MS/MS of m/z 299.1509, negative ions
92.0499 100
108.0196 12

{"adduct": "[M-H]-", "formula": "C16H20N4O2", "precursor_ion": "C16H19N4O2-", "fragments": "92.0499 C6H6N-", "groups": "urea; benzene ring; pyrazole", "smiles": "O=C(Nc1ccccc1)Nc1cnn(CC2CCOCC2)c1", "instrument": "Orbitrap ID-X", "collision_energy": "NCE 60"}
